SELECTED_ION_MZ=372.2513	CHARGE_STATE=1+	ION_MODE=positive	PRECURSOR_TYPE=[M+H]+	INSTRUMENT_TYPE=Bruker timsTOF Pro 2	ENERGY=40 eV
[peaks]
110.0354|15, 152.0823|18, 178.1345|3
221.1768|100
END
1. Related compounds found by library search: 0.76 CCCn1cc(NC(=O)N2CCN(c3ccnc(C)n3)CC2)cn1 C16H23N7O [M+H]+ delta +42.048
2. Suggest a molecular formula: C19H29N7O
3. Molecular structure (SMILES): Cc1cc(N2CCN(C(=O)c3cnn(C(C)C)c3N)CC2)nc(C(C)C)n1
4. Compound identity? 4-{4-[6-methyl-2-(propan-2-yl)pyrimidin-4-yl]piperazine-1-carbonyl}-1-(propan-2-yl)-1H-pyrazol-5-amine
